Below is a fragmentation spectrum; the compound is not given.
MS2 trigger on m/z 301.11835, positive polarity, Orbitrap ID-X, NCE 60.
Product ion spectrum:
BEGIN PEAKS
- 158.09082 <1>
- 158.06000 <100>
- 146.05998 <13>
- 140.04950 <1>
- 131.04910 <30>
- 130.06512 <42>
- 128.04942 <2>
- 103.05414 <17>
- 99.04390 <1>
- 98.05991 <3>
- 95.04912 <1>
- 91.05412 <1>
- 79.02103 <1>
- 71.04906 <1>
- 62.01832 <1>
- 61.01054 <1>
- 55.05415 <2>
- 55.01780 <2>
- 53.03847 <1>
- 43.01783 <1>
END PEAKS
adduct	[M+H]+
formula	C16H16N2O4
smiles	O=C(O)C1CCC1C(=O)NCc1c[nH]c(=O)c2ccccc12
